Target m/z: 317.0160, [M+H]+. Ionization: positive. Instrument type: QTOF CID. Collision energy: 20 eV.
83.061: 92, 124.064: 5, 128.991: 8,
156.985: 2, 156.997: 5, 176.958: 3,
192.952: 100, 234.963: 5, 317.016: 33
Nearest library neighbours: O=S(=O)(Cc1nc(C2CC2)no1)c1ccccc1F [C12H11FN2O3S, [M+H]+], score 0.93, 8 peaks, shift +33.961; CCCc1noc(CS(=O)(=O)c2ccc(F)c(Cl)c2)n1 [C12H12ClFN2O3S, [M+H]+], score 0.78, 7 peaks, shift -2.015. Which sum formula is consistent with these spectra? C12H10ClFN2O3S. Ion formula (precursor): C12H11ClFN2O3S+. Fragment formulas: 192.952 C6H3ClFO2S+, 128.991 C6H3ClF+, 83.061 C4H7N2+. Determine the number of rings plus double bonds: 8. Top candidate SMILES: O=S(=O)(Cc1nc(C2CC2)no1)c1ccc(F)c(Cl)c1.
